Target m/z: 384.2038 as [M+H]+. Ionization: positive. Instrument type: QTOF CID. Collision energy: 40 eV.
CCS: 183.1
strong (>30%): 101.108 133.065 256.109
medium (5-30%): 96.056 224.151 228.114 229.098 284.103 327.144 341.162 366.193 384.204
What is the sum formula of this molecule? C20H25N5O3
Please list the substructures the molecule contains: amide, tertiary amine, benzene ring, piperazine, pyrazole
What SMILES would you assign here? CN1CCN(C(=O)Cn2cc(NC(=O)C3COc4ccccc4C3)cn2)CC1
